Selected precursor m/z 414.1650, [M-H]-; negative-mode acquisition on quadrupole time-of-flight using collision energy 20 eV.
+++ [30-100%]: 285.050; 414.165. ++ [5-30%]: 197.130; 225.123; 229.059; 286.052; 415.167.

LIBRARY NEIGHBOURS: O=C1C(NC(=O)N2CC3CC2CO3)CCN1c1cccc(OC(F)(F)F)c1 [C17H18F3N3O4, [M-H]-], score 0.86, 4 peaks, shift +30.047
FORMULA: C19H24F3N3O4
FRAGMENTS: 285.050 C12H8F3N2O3-; 229.059 C10H8F3N2O-; 197.130 C10H17N2O2-
NAME: 2-ethyl-6-methyl-N-{2-oxo-1-[3-(trifluoromethoxy)phenyl]pyrrolidin-3-yl}morpholine-4-carboxamide
SMILES: CCC1CN(C(=O)NC2CCN(c3cccc(OC(F)(F)F)c3)C2=O)CC(C)O1
